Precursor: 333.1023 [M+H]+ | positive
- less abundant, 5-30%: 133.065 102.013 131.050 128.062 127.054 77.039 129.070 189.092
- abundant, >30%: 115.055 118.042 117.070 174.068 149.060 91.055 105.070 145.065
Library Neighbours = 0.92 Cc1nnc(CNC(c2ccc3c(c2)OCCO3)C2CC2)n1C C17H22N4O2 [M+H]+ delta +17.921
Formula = C15H16N4O3S
Smiles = O=C(Nc1cnns1)NC(c1ccc2c(c1)OCCO2)C1CC1
Instrument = Bruker timsTOF Pro 2
Collision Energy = 60 eV
Ccs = 178.4
